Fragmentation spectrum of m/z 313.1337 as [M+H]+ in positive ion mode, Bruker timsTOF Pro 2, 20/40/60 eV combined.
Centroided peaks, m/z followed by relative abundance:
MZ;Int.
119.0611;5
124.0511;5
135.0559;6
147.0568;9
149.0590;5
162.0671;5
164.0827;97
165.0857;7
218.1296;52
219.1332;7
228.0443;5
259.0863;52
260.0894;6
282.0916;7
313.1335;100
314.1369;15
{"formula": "C13H20N4O3S", "smiles": "CNS(=O)(=O)C1CCN(c2nccnc2OC2CCC2)C1"}
